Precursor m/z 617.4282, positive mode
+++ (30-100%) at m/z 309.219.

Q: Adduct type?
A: [2M+H]+
Q: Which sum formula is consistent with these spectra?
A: C17H28N2O3
Q: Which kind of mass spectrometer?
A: Bruker timsTOF Pro 2
Q: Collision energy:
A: 20 eV
Q: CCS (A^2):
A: 253.2
